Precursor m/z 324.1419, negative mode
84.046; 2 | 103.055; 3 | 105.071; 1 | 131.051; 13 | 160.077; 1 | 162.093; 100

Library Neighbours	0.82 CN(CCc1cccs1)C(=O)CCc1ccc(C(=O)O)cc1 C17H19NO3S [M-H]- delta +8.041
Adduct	[M-H]-
Candidate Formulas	C17H21F2NO3 (+0.7 ppm), C15H23F4NS (+1.4 ppm), C12H21F6NO2 (+4.7 ppm), C9H20FN7O5 (-5.6 ppm); 32 CHNOPSFCl formulas within 10 ppm
Formula	C17H21F2NO3
Fragments	162.093 C10H12NO-, 131.051 C9H7O-, 103.055 C8H7-
Groups	carboxylic acid; amide; benzene ring
Smiles	CN(C(=O)CCc1ccc(C(=O)O)cc1)C1CCC(F)(F)CC1
Instrument	Bruker timsTOF Pro 2
Collision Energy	40 eV
Ccs	187.1
